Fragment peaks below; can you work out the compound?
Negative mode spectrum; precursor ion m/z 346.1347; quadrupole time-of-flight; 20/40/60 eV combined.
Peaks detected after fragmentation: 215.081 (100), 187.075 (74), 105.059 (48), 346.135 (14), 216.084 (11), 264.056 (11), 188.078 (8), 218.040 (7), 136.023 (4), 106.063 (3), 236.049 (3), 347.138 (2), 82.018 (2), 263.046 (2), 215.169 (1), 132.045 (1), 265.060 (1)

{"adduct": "[M-H]-", "formula": "C16H21N5O2S", "smiles": "O=C(Cn1cnnn1)Nc1cccc(CS(=O)C2CCCCC2)c1"}
